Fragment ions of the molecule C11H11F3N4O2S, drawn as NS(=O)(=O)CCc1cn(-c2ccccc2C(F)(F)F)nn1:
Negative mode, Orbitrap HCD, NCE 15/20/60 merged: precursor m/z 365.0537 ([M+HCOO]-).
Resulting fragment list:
44.998	10
61.970	20
63.962	6
68.995	8
79.981	38
143.061	4
160.037	7
167.061	3
185.033	7
213.064	6
291.041	100
319.048	50
